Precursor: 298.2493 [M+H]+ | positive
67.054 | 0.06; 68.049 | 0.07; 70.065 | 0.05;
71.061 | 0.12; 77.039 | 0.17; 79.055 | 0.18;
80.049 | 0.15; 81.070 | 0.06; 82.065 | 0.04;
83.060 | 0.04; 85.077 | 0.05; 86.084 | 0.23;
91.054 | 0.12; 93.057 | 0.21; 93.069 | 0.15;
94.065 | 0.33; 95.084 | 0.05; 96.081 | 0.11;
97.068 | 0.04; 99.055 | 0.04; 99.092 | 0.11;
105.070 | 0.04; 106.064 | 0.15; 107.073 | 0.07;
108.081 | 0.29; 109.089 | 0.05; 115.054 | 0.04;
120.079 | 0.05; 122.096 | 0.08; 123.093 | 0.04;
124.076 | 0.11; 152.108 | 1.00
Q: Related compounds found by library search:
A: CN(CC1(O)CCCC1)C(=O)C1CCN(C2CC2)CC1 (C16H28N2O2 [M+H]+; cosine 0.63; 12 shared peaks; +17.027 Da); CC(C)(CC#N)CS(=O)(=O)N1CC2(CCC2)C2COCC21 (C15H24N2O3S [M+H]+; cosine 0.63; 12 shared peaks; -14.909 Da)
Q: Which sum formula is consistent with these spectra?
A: C16H31N3O2
Q: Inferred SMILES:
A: CCC(C)NC(=O)CN1CC(N(C)C)C2(CCOCC2)C1
Q: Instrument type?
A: Bruker timsTOF Pro 2
Q: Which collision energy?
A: 60 eV
Q: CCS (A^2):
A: 174.2
